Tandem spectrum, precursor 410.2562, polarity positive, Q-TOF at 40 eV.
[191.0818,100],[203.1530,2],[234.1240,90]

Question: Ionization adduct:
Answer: [M+H]+
Question: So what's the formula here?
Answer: C23H31N5O2
Question: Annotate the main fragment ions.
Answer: 234.1240 C12H16N3O2+, 191.0818 C10H11N2O2+
Question: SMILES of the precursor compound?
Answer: Cc1cccc(N2CCN(CCNC(=O)c3ccc(N4CCOCC4)nc3)CC2)c1
